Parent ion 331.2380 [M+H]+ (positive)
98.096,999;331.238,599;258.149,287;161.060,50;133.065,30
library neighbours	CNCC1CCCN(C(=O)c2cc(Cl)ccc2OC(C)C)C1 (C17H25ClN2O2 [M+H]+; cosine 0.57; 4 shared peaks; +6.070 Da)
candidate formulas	C20H30N2O2 (0.0 ppm), C10H28F2N8O2 (+1.2 ppm), C13H30N8S (-2.1 ppm), C13H27FN8O (+4.7 ppm); 7 CHNOPSFCl formulas within 5 ppm
formula	C20H30N2O2
precursor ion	C20H31N2O2+
fragments	258.149 C16H20NO2+; 161.060 C10H9O2+; 98.096 C6H12N+
smiles	CCN(CC)CC1CCN(C(=O)C2CC2c2cccc(O)c2)CC1
instrument	Orbitrap ID-X
collision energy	NCE 20%
